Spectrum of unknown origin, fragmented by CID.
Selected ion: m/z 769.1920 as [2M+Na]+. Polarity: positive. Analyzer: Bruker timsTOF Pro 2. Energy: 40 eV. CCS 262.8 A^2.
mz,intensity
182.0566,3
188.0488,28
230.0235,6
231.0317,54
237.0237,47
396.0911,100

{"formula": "C17H16FN5O2S", "smiles": "CC(C(=O)Nc1ccccc1F)S(=O)Cc1nnnn1-c1ccccc1", "name": "N-(2-fluorophenyl)-2-[(1-phenyl-1H-1,2,3,4-tetrazol-5-yl)methanesulfinyl]propanamide"}
